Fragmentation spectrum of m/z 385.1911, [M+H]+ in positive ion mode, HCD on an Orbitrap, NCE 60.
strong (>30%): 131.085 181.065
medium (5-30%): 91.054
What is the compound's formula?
C25H24N2O2
Interpreted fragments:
181.065 C13H9O+; 131.085 C10H11+; 91.054 C7H7+
